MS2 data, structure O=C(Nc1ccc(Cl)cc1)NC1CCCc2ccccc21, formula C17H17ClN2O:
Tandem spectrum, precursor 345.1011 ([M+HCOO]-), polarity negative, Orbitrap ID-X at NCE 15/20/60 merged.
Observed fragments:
strong (>30%): 126.011 299.096
medium (5-30%): 44.998
